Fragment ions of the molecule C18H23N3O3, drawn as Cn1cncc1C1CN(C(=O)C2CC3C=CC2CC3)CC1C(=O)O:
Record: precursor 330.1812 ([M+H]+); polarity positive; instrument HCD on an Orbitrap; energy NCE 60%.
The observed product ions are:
Mass	Int.	label
55.0178	23	C3H3O+
79.0541	13	C6H7+
81.0696	10	C6H9+
95.0603	9	C5H7N2+
95.0853	13	C7H11+
107.0604	10	C6H7N2+
109.0760	12	C6H9N2+
121.0761	11	C7H9N2+
122.0838	26	C7H10N2+
123.0917	12	C7H11N2+
133.0760	8	C8H9N2+
135.0917	42	C8H11N2+
152.1182	10	C8H14N3+
153.0659	15	C7H9N2O2+
167.0817	15	C8H11N2O2+
178.0977	22	C9H12N3O+
179.0816	15	C9H11N2O2+
196.1081	89	C9H14N3O2+
250.1188	100	C12H16N3O3+
